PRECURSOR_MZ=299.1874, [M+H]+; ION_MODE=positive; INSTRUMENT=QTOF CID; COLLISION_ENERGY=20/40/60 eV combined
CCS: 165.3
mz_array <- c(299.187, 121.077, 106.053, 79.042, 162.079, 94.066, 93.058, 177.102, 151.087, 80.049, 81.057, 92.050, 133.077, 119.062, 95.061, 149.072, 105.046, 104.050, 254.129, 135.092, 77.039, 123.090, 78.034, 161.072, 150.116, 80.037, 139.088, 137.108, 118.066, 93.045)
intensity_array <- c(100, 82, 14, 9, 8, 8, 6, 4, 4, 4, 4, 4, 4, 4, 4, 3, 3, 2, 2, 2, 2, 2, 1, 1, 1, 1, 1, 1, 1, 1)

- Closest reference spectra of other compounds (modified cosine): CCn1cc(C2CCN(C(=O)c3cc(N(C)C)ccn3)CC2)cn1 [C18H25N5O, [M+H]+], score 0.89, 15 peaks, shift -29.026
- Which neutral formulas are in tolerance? C17H22N4O (+2.6 ppm), C15H27N2O2P (-3.0 ppm), C11H24F2N4O3 (-5.1 ppm), C12H28FN2O3P (-6.8 ppm), C12H22F4N4 (+6.9 ppm); 17 CHNOPSFCl formulas within 10 ppm
- Write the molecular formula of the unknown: C17H22N4O
- Product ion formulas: 177.102 C10H13N2O+, 162.079 C9H10N2O+, 151.087 C8H11N2O+, 121.077 C7H9N2+, 106.053 C6H6N2+, 92.050 C6H6N+, 80.049 C5H6N+, 79.042 C5H5N+
- Unsaturation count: 9
- 2D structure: CN(C)c1ccnc(C(=O)N(C)c2ccccc2N(C)C)c1
